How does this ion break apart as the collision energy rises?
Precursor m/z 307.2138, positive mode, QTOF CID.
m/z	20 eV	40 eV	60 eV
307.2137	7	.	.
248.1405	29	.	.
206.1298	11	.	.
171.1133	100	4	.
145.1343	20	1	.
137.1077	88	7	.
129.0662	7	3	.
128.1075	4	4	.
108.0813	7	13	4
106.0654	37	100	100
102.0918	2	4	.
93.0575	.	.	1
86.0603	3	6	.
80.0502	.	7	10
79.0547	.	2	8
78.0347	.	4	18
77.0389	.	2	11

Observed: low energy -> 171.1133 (C8H15N2O2+) base peak; high energy -> 106.0654 (C7H8N+) base peak.
Which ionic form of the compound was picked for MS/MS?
[M+H]+
Annotate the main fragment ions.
248.1405 C13H18N3O2+; 206.1298 C11H16N3O+; 171.1133 C8H15N2O2+; 145.1343 C7H17N2O+; 137.1077 C8H13N2+; 108.0813 C7H10N+; 106.0654 C7H8N+; 80.0502 C5H6N+
Molecular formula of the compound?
C16H26N4O2
Substance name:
3-({methyl[1-(pyridin-3-yl)ethyl]carbamoyl}amino)-N-(propan-2-yl)butanamide
Connectivity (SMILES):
N(C(=O)CC(C)NC(=O)N(C)C(C)c1cccnc1)C(C)C
